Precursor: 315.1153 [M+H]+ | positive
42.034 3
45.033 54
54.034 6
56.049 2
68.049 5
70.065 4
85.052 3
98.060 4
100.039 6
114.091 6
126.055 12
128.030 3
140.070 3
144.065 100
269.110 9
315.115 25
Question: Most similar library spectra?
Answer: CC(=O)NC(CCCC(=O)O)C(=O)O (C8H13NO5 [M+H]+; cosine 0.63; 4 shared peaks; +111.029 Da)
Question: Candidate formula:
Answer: C14H16F2N2O4
Question: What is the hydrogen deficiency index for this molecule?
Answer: 7
Question: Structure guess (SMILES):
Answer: O=C(CC(C(=O)O)N1CCOCC1)Nc1ccc(F)cc1F
Question: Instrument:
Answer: Orbitrap ID-X, MSn scans merged into one pseudo-MS2
Question: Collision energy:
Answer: merged NCE 20/30/40/60
